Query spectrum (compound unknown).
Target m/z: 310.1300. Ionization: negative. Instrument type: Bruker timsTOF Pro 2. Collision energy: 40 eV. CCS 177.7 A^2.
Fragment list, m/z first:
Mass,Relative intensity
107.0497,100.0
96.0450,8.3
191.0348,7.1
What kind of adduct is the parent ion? [M+HCOO]-. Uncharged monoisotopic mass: 265.1314. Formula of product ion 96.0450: C5H6NO-. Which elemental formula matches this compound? C14H19NO4. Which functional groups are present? amide, alcohol, benzene ring. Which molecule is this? 1-[3-hydroxy-3-(hydroxymethyl)azetidin-1-yl]-3-(3-methylphenoxy)propan-1-one. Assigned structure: Cc1cccc(OCCC(=O)N2CC(O)(CO)C2)c1.
